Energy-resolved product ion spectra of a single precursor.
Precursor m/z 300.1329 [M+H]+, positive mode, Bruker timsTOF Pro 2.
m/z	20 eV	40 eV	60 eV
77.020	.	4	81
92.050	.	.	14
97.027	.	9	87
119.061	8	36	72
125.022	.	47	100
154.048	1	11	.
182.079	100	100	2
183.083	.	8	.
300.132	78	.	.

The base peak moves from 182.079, C7H11F3NO+, at the lowest energy to 125.022, C4H4F3O+, at the highest.
{"fragments": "182.079 C7H11F3NO+, 154.048 C5H7F3NO+, 125.022 C4H4F3O+, 97.027 C3H4F3+, 92.050 C6H6N+, 77.020 C3H3F2+", "formula": "C14H16F3N3O", "smiles": "O=C(CCC(F)(F)F)NCCCn1cnc2ccccc21"}
